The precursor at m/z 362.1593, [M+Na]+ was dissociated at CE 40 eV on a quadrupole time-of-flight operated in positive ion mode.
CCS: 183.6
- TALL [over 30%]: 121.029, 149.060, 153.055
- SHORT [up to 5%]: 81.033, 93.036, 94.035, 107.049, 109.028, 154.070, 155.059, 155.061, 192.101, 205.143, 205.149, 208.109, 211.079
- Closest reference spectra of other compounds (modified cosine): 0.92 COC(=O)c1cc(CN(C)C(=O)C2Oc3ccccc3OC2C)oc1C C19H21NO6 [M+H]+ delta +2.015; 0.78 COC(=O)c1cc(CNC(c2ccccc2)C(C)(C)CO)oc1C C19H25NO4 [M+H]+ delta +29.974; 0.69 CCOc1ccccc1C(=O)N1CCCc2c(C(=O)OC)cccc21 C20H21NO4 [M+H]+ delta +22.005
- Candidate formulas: C18H21N5O2 (+1.6 ppm), C16H26N3O3P (-3.2 ppm), C10H25N7O4S (+3.6 ppm); 33 CHNOPSFCl formulas within 10 ppm
- Determine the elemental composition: C18H21N5O2
- For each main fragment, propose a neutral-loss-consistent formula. 149.060 C9H9O2+; 121.029 C7H5O2+
- Hydrogen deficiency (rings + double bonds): 11
- Tentative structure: COc1ccc(CNc2cncc(-n3nc(C)cc3C)n2)c(OC)c1
- Compound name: N-[(2,4-dimethoxyphenyl)methyl]-6-(3,5-dimethyl-1H-pyrazol-1-yl)pyrazin-2-amine
